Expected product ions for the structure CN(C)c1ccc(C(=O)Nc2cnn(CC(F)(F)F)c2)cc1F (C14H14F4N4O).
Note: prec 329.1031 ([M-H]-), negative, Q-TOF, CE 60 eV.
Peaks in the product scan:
108.021: 1000 / 118.066: 45 / 122.042: 40 / 123.000: 49 / 123.049: 33 / 177.047: 53 / 189.047: 71 / 190.055: 29 / 216.058: 340 / 230.062: 33 / 243.069: 25 / 246.050: 27
CCS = 177.5
